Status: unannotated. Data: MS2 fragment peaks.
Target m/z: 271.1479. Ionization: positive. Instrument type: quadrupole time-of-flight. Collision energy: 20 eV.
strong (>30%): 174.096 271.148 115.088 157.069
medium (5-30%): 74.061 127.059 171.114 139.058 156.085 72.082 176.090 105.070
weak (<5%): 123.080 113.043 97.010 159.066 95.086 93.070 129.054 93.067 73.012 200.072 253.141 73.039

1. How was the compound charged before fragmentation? [M+H]+
2. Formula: C13H22N2O2S
3. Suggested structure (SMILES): O=C(NCC1CC1)NC1CCOC2(CCSC2)C1
